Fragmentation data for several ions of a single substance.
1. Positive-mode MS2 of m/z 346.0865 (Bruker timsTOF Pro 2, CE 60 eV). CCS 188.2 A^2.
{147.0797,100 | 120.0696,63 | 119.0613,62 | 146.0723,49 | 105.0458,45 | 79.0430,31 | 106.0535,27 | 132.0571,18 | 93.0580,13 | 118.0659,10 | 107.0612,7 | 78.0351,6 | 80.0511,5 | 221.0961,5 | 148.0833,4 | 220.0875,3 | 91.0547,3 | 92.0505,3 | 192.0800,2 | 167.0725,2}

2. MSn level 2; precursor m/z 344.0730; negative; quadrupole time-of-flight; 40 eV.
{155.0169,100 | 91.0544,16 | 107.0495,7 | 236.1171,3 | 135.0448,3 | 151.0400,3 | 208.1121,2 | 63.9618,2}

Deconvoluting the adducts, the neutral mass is 345.0792 from 346.0865 as [M+H]+, 345.0803 from 344.0730 as [M-H]-.
1. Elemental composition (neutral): C16H15N3O4S
2. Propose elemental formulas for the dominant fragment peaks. from the [M+H]+ precursor, 146.0723 C8H8N3+; 132.0571 C7H6N3+; 119.0613 C7H7N2+; 91.0547 C7H7+
3. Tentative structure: Cc1cc(S(=O)(=O)Nc2ccc3c(C)n[nH]c3c2)ccc1C(=O)O
4. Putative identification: 2-methyl-4-[(3-methyl-1H-indazol-6-yl)sulfamoyl]benzoic acid
